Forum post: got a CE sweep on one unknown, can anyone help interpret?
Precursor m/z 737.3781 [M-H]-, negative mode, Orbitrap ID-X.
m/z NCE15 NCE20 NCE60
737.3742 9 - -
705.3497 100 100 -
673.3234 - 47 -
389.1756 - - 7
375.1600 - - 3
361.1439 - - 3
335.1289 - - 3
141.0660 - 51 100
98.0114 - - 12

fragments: 705.3497 C39H45N8O5-; 673.3234 C38H41N8O4-
formula: C40H50N8O6
smiles: COC(=O)NC(C(=O)N1CCCC1c1ncc(-c2ccc(-c3ccc(-c4cnc(C5CCCN5C(=O)C(NC(=O)OC)C(C)C)[nH]4)cc3)cc2)[nH]1)C(C)C
name: Daclatasvir
